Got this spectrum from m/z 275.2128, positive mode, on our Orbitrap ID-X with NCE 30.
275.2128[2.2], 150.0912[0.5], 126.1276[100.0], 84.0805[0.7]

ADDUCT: [M+H]+
FORMULA: C17H26N2O
CLASS: Organic acids and derivatives > Carboxylic acids and derivatives > Amino acids, peptides, and analogues
SMILES: N1(CCC)CCCCC1C(=O)Nc1c(C)cccc1C
NAME: Ropivacaine
